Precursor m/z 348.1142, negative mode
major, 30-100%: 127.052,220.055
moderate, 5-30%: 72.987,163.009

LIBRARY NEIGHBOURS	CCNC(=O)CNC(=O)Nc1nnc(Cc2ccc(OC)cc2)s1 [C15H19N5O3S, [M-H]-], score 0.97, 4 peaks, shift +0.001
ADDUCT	[M-H]-
FORMULA	C15H19N5O3S
PRECURSOR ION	C15H18N5O3S-
SMILES	CCNC(=O)CNC(=O)Nc1nnc(Cc2cccc(OC)c2)s1
NAME	N-ethyl-2-[({5-[(3-methoxyphenyl)methyl]-1,3,4-thiadiazol-2-yl}carbamoyl)amino]acetamide
INSTRUMENT	Bruker timsTOF Pro 2
COLLISION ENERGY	20/40/60 eV combined
CCS	189.0
